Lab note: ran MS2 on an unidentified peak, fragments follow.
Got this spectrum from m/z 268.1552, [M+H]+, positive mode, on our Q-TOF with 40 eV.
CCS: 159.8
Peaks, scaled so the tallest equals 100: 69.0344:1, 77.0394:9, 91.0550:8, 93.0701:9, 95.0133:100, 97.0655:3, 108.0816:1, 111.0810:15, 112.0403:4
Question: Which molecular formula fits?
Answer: C14H21NO4
Question: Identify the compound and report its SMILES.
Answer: CCOC1CC(O)(CNC(=O)c2ccco2)C1(C)C
